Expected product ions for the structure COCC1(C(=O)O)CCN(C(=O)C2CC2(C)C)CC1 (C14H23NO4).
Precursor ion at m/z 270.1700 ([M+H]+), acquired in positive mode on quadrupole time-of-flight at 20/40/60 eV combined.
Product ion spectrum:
Dominant (over 30%) at m/z 97.065 [C6H9O+], 174.113 [C8H16NO3+].
Intermediate (5 to 30%) at m/z 96.081 [C6H10N+], 124.076 [C7H10NO+], 128.107 [C7H14NO+], 142.087 [C7H12NO2+], 156.102 [C8H14NO2+], 200.092 [C9H14NO4+], 270.170 [C14H24NO4+].
Minor (up to 5%) at m/z 67.054 [C5H7+], 69.070 [C5H9+], 77.039 [C6H5+], 79.054 [C6H7+].
Ion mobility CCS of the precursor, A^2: 161.1
